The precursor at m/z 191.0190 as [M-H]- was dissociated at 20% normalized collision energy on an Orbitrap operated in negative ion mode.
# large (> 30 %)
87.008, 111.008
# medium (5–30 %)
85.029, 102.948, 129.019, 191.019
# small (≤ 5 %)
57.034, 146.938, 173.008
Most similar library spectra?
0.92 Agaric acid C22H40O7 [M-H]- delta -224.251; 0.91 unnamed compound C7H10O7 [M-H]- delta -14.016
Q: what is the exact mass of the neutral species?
192.0270
What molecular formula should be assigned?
C6H8O7
Q: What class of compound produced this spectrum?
Tricarboxylic acids and derivatives
Which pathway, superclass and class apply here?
Fatty acids > Fatty Acids and Conjugates > Hydroxy fatty acids
Detected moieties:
carboxylic acid, alcohol
Identified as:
citric acid
Structure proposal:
O=C(O)CC(O)(CC(=O)O)C(=O)O
